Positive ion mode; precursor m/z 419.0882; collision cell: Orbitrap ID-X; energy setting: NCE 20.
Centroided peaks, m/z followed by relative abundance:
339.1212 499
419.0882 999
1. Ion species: [M+Na]+
2. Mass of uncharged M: 396.0974
3. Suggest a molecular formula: C18H21O8P
4. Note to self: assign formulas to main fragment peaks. 339.1212 C18H20NaO5+
